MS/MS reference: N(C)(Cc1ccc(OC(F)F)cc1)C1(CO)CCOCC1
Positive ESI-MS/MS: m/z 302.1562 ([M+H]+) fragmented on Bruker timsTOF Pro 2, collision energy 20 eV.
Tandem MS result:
97.065 6 C6H9O+
115.076 4 C6H11O2+
157.047 100 C8H7F2O+
188.089 47 C9H12F2NO+
302.157 42 C15H22F2NO3+
